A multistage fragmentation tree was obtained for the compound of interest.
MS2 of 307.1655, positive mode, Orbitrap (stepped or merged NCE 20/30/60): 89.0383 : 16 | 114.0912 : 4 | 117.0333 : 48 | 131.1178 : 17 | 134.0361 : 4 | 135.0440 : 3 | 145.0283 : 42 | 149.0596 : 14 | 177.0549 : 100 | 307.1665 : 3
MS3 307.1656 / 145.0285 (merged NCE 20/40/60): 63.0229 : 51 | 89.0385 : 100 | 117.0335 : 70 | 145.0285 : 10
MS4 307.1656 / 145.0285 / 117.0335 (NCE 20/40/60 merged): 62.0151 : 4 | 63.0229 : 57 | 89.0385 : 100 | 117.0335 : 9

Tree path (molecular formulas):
C16H23N2O4+, minus C7H18N2O2 gives C9H5O2+, minus CO gives C8H5O+
adduct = [M+H]+
formula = C16H22N2O4
class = Hydroxycinnamic acids and derivatives
smiles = COc1cc(C=CC(=O)NCCCCNC(C)=O)ccc1O
name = (E)-N-(4-acetamidobutyl)-3-(4-hydroxy-3-methoxyphenyl)prop-2-enamide
